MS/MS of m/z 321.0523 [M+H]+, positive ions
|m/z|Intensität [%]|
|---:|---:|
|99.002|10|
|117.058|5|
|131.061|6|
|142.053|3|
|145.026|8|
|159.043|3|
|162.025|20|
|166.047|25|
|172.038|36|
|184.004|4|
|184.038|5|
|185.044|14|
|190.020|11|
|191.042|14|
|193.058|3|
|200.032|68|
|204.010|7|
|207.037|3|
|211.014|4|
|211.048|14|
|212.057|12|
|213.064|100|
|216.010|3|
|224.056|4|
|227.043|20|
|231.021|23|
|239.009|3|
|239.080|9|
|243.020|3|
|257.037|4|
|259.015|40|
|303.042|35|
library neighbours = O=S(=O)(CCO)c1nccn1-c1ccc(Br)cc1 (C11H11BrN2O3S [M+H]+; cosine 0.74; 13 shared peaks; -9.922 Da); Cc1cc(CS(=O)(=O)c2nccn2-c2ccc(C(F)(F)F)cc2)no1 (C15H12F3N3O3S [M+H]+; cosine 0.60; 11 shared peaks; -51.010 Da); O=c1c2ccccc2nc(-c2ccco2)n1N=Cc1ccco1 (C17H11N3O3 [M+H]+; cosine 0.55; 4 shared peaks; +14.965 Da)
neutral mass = 320.0442
formula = C12H11F3N2O3S
fragments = 303.042 C12H10F3N2O2S+, 259.015 C10H6F3N2OS+, 257.037 C11H8F3N2S+, 213.064 C10H8F3N2+, 211.048 C10H6F3N2+, 190.020 C9H6N2OS+, 145.026 C7H4F3+, 99.002 C3H3N2S+
neutral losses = H2O (water) to 303.042
groups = sulfone; alcohol; benzene ring; imidazole; trifluoromethyl
smiles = c1(-n2ccnc2S(=O)(=O)CCO)ccc(C(F)(F)F)cc1
instrument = Bruker timsTOF Pro 2
collision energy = 40 eV
ccs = 164.9
